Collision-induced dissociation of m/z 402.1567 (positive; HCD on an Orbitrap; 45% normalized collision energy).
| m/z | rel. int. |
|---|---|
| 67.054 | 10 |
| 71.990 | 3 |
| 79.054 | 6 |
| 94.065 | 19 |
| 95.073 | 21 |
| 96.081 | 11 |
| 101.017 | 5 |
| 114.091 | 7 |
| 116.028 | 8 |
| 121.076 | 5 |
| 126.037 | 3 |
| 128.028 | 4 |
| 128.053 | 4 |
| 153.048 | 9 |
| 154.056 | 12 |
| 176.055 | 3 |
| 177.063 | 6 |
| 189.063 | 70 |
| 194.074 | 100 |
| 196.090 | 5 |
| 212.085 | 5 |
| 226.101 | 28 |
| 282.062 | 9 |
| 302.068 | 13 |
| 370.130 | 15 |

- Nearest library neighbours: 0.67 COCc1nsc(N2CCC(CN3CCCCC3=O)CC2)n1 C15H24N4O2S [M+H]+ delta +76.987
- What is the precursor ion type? [M+H]+
- Elemental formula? C17H22F3N5OS
- Annotated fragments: 370.130 C16H19F3N5S+; 226.101 C10H16N3OS+; 194.074 C9H12N3S+; 189.063 C8H8F3N2+; 94.065 C6H8N+
- SMILES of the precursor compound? c1(C(F)(F)F)ccnc(N(C)CC2CCN(c3nc(COC)ns3)CC2)c1
